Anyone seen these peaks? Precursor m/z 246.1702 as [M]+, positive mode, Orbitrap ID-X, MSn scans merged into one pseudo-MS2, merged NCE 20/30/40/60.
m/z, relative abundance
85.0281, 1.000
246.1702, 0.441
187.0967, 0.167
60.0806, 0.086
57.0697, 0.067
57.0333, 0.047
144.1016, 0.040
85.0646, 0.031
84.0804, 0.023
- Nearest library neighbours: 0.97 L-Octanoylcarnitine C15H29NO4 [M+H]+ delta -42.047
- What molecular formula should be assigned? C12H24NO4+
- MS2 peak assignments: 187.0967 C9H15O4+; 85.0281 C4H5O2+; 60.0806 C3H10N+
- Chemical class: Organonitrogen compounds / Quaternary ammonium salts
- Biosynthetic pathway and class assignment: Fatty acids; Fatty esters; Fatty acyl carnitines
- Name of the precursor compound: isovaleryl-l-carnitine
- Predicted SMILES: [N+](C)(C)(C)CC(CC(=O)O)OC(=O)CC(C)C
- Which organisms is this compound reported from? Panax ginseng
